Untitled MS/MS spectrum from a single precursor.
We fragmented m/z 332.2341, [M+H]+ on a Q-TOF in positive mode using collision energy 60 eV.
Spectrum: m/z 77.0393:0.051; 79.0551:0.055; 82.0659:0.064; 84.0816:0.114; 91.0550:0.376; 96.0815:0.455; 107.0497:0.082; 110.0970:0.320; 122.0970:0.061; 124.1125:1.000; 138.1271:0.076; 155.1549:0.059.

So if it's [M+H]+, the molecule itself is 332.2341 - 1.0073 = 331.2268 Da.
Q: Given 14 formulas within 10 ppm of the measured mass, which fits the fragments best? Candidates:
C12H29N9S +0.5 ppm, 94%
C19H29N3O2 +2.6 ppm, 97%
C12H26FN9O +7.2 ppm, 97%
C14H27F2N7 -8.4 ppm, 94%
C17H28F3N3 +9.9 ppm, 94%
Fragment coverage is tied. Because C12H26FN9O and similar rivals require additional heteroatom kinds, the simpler C19H29N3O2 is chosen (+2.6 ppm; RDBE 7).
How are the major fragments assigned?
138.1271 C9H16N+, loss of C10H14N2O2
124.1125 C8H14N+, loss of C11H16N2O2
122.0970 C8H12N+, loss of C11H18N2O2
110.0970 C7H12N+, loss of C12H18N2O2
107.0497 C7H7O+, loss of C12H23N3O
96.0815 C6H10N+, loss of C13H20N2O2
91.0550 C7H7+, loss of C12H23N3O2; benzyl/tropylium
84.0816 C5H10N+, loss of C14H20N2O2
82.0659 C5H8N+, loss of C14H22N2O2
Substructure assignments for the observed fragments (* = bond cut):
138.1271 *CCCC(*)C1CCCN1C
124.1125 *CCC(*)C1CCCN1C
122.0970 *CCC(*)C1CCCN1C
110.0970 *CC(*)C1CCCN1C
Assigned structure CCOc1ccccc1CNC(=O)N1CCCC1C1CCCN1C; molecular formula C19H29N3O2.
